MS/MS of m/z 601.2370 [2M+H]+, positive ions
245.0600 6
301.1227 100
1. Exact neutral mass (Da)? 300.1144
2. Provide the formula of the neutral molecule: C13H20N2O4S
3. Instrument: Bruker timsTOF Pro 2
4. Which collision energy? 20 eV
5. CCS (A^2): 233.6
